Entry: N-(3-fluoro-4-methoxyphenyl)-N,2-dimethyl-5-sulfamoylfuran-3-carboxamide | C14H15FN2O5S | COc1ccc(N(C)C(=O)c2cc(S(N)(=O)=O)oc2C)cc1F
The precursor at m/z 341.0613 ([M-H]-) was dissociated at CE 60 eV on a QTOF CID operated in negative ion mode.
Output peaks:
strong (>30%): 138.0360 [C7H5FNO-] 139.0439
medium (5-30%): 77.9661 [NO2S-]
weak (<5%): 143.9756 [C4H2NO3S-] 186.0365
